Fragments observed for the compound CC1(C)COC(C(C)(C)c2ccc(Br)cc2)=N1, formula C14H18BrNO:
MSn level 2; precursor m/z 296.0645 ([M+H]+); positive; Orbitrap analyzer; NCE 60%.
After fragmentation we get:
196.996 / 100%
168.964 / 72%
118.077 / 47%
55.054 / 36%
58.065 / 14%
117.070 / 12%
73.065 / 11%
46.029 / 11%
72.081 / 10%
100.075 / 9%
86.060 / 7%
146.072 / 5%
